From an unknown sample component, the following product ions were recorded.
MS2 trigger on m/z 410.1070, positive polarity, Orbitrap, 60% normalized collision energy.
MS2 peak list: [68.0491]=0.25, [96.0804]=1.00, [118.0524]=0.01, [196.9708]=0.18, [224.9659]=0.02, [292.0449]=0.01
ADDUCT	[M+H]+
FORMULA	C18H24BrN3O3
SMILES	CC(C)(C)OC(=O)N1C2CCC(C2)C1C(=O)Nc1ccc(Br)cc1N
